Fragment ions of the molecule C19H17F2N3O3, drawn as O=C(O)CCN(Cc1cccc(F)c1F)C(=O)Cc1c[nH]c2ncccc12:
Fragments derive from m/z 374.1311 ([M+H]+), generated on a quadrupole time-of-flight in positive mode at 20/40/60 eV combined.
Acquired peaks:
104.0499 [0.04] / 127.0361 [0.08] / 131.0613 [1.00] / 156.0625 [0.03] / 159.0561 [0.10] / 177.0674 [0.04] / 216.0839 [0.07] / 302.1100 [0.04] / 374.1314 [0.91]
CCS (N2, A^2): 187.3
